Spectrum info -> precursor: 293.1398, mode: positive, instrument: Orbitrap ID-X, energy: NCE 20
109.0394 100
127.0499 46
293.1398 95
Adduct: [M+H]+
Neutral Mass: 292.1324
Candidate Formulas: C17H16N4O (+0.4 ppm), C9H18ClFN8 (-0.6 ppm), C14H25FOS2 (-1.9 ppm), C17H24S2 (+2.0 ppm), C12H16F4N4 (+4.8 ppm); 12 CHNOPSFCl formulas within 5 ppm
Formula: C17H16N4O
Fragments: 109.0394 C5H5N2O+
Smiles: Cn1ccc(C(=O)Nc2ccc(Cc3ccncc3)cc2)n1
